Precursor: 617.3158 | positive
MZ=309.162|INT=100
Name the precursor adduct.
[2M+H]+
What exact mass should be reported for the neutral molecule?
308.1536
Which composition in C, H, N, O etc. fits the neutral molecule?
C16H21FN2O3
Which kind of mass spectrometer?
Bruker timsTOF Pro 2
Collision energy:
20 eV
CCS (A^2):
241.3
